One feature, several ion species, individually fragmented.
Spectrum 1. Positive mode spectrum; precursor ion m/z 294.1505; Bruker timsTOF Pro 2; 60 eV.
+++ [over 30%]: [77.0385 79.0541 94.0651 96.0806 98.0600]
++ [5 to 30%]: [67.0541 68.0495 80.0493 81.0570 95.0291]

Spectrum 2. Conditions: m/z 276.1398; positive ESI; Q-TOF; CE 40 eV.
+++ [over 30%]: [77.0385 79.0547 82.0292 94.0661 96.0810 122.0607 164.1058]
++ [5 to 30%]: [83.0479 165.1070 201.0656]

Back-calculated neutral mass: 293.1432 from 294.1505 as [M+H]+, 293.1431 from 276.1398 as [M+H-H2O]+.
Give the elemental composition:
C16H20FNO3
Can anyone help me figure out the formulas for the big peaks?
from the [M+H]+ precursor, 98.0600 C5H8NO+; 96.0806 C6H10N+; 94.0651 C6H8N+; 79.0541 C6H7+; 77.0385 C6H5+
Proposed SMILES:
O=C(CCCOc1ccccc1F)N1CC(O)C2(CC2)C1
What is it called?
4-(2-fluorophenoxy)-1-{7-hydroxy-5-azaspiro[2.4]heptan-5-yl}butan-1-one
